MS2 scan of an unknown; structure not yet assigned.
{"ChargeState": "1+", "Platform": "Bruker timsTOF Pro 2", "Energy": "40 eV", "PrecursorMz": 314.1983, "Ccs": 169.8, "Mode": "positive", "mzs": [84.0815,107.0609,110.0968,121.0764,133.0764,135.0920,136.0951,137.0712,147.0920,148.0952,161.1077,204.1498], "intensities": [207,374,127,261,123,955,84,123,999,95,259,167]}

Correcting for [M+H]+, the parent compound comes out at 314.1983 - 1.0073 = 313.1910 Da.
Tolerance 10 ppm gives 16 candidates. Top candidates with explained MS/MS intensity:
C14H24FN5O2 -1.2 ppm, 90%
C17H23N5O +2.4 ppm, 90%
C15H28N3O2P -2.8 ppm, 90%
Candidate C17H23N5O preferred (+2.4 ppm, RDBE 9); candidates such as C14H24FN5O2 achieve the same coverage only with more heteroatom kinds.
Major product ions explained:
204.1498 C12H18N3+, loss of C5H6N2O
161.1077 C10H13N2+, loss of C7H11N3O
147.0920 C9H11N2+, loss of C8H13N3O
137.0712 C7H9N2O+, loss of C10H15N3
135.0920 C8H11N2+, loss of C9H13N3O
121.0764 C7H9N2+, loss of C10H15N3O
110.0968 C7H12N+, loss of C10H12N4O
107.0609 C6H7N2+, loss of C11H17N3O
84.0815 C5H10N+, loss of C12H14N4O
Substructures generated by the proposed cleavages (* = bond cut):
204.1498 *C(C)N1CCCN(c2ccccn2)CC1
161.1077 *CCCN(CC*)c1ccccn1
137.0712 *C(C)c1nc(C)cc(O)n1
Assigned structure Cc1cc(O)nc(C(C)N2CCCN(c3ccccn3)CC2)n1; molecular formula C17H23N5O.
A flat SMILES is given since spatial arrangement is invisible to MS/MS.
